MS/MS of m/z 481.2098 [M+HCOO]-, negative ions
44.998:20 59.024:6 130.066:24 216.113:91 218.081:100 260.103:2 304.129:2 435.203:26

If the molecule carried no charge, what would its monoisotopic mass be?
436.2111
Candidate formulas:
C13H33FN6O7S (+0.1 ppm), C24H28N4O4 (+1.2 ppm), C20H32F3N2O3P (+3.1 ppm); 70 CHNOPSFCl formulas within 5 ppm
Candidate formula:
C24H28N4O4
Structural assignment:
COc1ccc(N2CC(NC(=O)NCCn3c(C)cc4ccccc43)CC2=O)cc1OC
Instrument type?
Orbitrap ID-X
Energy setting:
NCE 20%
